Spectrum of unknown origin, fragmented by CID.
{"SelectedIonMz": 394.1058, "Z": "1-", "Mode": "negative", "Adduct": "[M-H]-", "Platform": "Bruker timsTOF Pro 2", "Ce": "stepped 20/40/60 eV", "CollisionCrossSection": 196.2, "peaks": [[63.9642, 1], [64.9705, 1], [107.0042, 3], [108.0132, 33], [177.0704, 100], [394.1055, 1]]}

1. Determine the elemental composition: C15H20F3N3O4S
2. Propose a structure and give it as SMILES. CCNS(=O)(=O)C1CCN(C(=O)NCc2ccc(OC(F)F)c(F)c2)C1
3. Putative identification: N-{[4-(difluoromethoxy)-3-fluorophenyl]methyl}-3-(ethylsulfamoyl)pyrrolidine-1-carboxamide
